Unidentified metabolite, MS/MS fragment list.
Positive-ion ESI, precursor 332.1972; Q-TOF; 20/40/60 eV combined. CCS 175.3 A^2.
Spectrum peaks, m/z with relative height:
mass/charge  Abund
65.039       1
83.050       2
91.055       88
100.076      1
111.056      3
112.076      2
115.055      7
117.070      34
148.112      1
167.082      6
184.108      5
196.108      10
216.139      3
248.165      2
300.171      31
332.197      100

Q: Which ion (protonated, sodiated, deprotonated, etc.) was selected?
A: [M+H]+
Q: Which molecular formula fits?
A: C18H25N3O3
Q: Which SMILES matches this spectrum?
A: COCC(Cc1ccccc1)NCC1CCC(c2nc(C)no2)O1
